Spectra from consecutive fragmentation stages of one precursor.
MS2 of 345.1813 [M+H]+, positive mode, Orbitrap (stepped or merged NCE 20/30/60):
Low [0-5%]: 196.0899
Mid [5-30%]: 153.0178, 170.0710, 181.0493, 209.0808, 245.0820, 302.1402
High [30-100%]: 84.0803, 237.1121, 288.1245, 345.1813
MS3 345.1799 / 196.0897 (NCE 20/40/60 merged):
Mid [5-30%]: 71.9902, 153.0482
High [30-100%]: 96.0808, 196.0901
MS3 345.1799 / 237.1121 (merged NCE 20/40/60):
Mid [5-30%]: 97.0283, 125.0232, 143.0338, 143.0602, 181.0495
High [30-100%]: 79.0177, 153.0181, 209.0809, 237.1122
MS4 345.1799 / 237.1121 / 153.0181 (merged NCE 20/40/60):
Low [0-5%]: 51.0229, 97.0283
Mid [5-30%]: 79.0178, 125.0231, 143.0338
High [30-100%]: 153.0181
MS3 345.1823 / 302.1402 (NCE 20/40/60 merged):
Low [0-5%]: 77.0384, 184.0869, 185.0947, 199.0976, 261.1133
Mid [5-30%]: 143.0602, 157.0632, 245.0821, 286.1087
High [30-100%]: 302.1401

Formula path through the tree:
C20H21N6+, minus C2H5N gives C18H16N5+
Formula: C20H20N6
Smiles: CN1CCN(c2nc3ccccc3c3nc(-c4ccccc4)nn23)CC1
